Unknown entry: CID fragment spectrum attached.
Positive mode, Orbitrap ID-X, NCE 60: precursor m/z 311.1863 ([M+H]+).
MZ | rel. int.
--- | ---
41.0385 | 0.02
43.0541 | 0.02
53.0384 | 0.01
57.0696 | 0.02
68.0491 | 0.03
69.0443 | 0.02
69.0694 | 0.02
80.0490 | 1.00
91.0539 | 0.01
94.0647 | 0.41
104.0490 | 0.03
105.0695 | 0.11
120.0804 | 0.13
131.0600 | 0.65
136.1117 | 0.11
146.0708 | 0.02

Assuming [M+H]+, subtracting the adduct gives 311.1863 - 1.0073 = 310.1790 Da for the neutral.
Candidates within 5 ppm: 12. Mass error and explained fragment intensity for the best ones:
C8H20F2N10O +0.2 ppm, 64%
C18H22N4O -1.1 ppm, 100%
C13H22F4N4 +3.1 ppm, 64%
C11H19FN10 +3.9 ppm, 100%
C15H23FN4O2 -4.8 ppm, 100%
Coverage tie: C18H22N4O and C11H19FN10. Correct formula C18H22N4O, mass error -1.1 ppm, RDBE 10.
Top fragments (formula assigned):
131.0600 C8H7N2+, loss of C10H16N2O
120.0804 C8H10N+, loss of C10H13N3O
105.0695 C8H9+, loss of C10H14N4O
94.0647 C6H8N+, loss of C12H15N3O
80.0490 C5H6N+, loss of C13H17N3O
Observed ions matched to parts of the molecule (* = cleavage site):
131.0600 *Cc1nc2ccccc2[nH]1
94.0647 *CC(*)n1cccc1
80.0490 *C(*)n1cccc1
Confirmed: CC(C)CC(C(=O)NCc1nc2ccccc2[nH]1)n1cccc1 (C18H22N4O).
